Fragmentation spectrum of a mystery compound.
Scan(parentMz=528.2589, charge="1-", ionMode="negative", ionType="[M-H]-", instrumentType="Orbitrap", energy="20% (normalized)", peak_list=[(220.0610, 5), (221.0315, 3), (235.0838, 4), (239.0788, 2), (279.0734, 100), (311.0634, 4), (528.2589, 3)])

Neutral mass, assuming [M-H]-: 528.2589 + 1.0073 = 529.2662 Da.
How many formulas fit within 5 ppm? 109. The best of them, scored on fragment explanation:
C22H36FN7O7 +0.3 ppm, 100%
C23H40N5O7P -0.7 ppm, 100%
C29H39NO8 -2.6 ppm, 100%
Fragment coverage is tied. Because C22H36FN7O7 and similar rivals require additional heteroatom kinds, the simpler C29H39NO8 is chosen (-2.6 ppm; RDBE 11).
Fragment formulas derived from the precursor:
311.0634 C13H13NO8-, loss of C16H25
279.0734 C13H13NO6-, loss of C16H25O2
220.0610 C11H10NO4-, loss of C18H28O4
Explained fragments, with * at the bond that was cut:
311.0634 *Oc1cc2c(c(O)c1O*)CN(C(CCC(=O)O)C(=O)O)C2=O
Conclusion: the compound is COc1cc2c(c(O)c1OCC=C(C)CCC=C(C)CCC=C(C)C)CN(C(CCC(=O)O)C(=O)O)C2=O, formula C29H39NO8.
